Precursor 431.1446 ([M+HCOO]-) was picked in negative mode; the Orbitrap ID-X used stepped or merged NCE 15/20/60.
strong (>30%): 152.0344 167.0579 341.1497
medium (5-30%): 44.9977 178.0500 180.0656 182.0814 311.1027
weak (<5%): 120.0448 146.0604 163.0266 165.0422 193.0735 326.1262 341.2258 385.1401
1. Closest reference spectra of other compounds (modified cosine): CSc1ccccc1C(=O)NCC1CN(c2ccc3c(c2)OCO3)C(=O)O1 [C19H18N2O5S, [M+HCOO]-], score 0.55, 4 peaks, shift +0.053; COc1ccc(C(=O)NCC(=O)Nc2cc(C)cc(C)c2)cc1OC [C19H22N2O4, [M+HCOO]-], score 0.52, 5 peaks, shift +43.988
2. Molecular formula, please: C20H22N2O6
3. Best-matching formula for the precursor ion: C21H23N2O8-
4. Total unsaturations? 11
5. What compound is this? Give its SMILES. COc1cc(N2CC(CNC(=O)c3ccccc3)OC2=O)cc(OC)c1OC
